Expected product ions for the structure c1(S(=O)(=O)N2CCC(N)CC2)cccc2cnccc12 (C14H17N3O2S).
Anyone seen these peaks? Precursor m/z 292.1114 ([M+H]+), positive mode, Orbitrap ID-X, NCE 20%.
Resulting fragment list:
Ion m/z | Abundance
292.112 | 100
221.038 | 85
275.085 | 59
99.092 | 24
192.011 | 19
194.027 | 7
82.065 | 6
146.060 | 5
70.065 | 3
